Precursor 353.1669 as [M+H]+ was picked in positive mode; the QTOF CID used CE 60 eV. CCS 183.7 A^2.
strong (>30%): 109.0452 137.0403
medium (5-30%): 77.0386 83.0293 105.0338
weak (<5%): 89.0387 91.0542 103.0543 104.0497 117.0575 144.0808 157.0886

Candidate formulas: C16H24F4N2S (0.0 ppm), C21H21FN2O2 (+2.6 ppm), C16H30ClO4P (+7.4 ppm), C14H26FN2O5P (+9.3 ppm); 56 CHNOPSFCl formulas within 10 ppm. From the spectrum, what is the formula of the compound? C21H21FN2O2. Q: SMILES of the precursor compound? Cc1ccc(C(=O)NCC(C)(C)c2coc(-c3ccccc3)n2)c(F)c1. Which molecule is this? 2-fluoro-4-methyl-N-[2-methyl-2-(2-phenyl-1,3-oxazol-4-yl)propyl]benzamide.
